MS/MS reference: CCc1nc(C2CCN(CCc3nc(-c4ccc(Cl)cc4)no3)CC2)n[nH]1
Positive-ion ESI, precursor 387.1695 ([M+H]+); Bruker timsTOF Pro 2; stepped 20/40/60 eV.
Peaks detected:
> 30 %: 150.1033, 193.1456. 5–30 %: 96.0814, 387.1701. ≤ 5 %: 70.0657, 135.0795.
Ion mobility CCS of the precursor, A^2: 190.5
